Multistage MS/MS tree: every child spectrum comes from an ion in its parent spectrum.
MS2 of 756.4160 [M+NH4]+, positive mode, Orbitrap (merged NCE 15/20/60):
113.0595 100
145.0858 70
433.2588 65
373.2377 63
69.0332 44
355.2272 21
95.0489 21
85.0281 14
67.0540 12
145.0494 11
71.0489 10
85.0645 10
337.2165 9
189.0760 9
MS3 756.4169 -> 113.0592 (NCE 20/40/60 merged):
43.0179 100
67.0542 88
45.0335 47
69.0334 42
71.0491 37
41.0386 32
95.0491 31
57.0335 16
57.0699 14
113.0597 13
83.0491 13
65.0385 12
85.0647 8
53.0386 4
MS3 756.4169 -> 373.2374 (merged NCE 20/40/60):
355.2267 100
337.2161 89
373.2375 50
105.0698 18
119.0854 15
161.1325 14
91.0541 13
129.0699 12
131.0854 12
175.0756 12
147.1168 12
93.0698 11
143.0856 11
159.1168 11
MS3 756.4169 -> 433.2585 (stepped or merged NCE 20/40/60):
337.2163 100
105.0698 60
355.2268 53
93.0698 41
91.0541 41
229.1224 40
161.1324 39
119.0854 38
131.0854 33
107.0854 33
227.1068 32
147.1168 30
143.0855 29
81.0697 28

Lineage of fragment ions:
C38H62NO14+ -(C32H53NO12)-> C6H9O2+
C38H62NO14+ -(C15H29NO10)-> C23H33O4+
C38H62NO14+ -(C13H25NO8)-> C25H37O6+
{"formula": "C38H58O14", "np_class": "Terpenoids / Steroids / Cardenolides", "smiles": "COC1CC(OC2CCC3(C)C(CCC4C3CCC3(C)C(C5=CC(=O)OC5)C(OC(C)=O)CC43O)C2)OC(C)C1OC1OC(CO)C(O)C(O)C1O", "name": "Urechitoxin"}
